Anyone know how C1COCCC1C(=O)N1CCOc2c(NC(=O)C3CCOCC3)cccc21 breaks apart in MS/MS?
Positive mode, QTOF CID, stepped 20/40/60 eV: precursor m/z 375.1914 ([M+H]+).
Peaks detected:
263.1393: 1000 C14H19N2O3+; 151.0871: 506 C8H11N2O+; 375.1920: 340 C20H27N2O5+; 85.0651: 249 C5H9O+; 67.0547: 82 C5H7+;
113.0601: 63 C6H9O2+; 123.0560: 31; 245.1284: 31 C14H17N2O2+; 108.0442: 24 C6H6NO+
CCS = 198.5
